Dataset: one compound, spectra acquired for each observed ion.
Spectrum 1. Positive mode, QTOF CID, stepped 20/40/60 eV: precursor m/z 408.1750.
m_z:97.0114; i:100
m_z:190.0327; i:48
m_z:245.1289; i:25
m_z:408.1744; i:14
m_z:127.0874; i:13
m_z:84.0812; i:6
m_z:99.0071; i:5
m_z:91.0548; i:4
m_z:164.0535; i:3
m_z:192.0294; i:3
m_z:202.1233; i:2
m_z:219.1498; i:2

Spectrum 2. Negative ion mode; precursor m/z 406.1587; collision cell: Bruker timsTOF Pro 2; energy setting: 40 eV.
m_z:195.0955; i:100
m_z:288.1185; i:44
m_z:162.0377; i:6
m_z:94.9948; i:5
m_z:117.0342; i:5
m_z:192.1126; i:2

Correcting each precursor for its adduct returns 407.1677 from 408.1750 as [M+H]+; 407.1660 from 406.1587 as [M-H]-.
Question: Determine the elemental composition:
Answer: C23H25N3O2S
Question: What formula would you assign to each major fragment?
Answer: from the [M+H]+ precursor, 245.1289 C14H17N2O2+, 190.0327 C10H8NOS+, 127.0874 C6H11N2O+, 97.0114 C5H5S+, 84.0812 C5H10N+
Question: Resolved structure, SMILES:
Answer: O=C(NC1CCCN(C(=O)Cc2ccccc2)C1)c1cccn1Cc1cccs1
